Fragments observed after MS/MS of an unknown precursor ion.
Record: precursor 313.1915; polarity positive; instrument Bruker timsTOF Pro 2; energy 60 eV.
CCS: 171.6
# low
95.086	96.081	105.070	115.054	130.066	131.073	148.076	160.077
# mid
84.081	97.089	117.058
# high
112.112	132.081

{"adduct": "[M+H-H2O]+", "formula": "C19H26N2O3", "smiles": "CC(C)(O)C1CCCN1C(=O)CCN1C(=O)CCc2ccccc21", "name": "1-{3-[2-(2-hydroxypropan-2-yl)pyrrolidin-1-yl]-3-oxopropyl}-1,2,3,4-tetrahydroquinolin-2-one"}
